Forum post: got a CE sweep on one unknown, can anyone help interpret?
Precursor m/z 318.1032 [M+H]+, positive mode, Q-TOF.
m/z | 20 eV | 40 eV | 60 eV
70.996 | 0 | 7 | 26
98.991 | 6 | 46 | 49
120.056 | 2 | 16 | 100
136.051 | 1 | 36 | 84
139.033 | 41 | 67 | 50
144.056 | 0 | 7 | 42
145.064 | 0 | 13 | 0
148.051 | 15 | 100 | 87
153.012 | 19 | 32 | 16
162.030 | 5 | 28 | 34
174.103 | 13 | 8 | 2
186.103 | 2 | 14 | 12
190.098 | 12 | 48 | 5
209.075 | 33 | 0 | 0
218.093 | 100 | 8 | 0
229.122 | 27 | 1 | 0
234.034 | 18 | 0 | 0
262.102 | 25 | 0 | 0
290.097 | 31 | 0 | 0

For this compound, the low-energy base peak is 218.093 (C11H12N3O2+) and the high-energy base peak is 120.056 (C6H6N3+).
Formula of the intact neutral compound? C14H15N5O2S. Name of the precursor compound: 3,3-dimethyl-5-(4-methyl-1,2,3-thiadiazole-5-carbonyl)-1H,2H,3H,4H,5H-pyrido[3,4-b][1,4]diazepin-2-one. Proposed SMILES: Cc1nnsc1C(=O)N1CC(C)(C)C(=O)Nc2ccncc21.
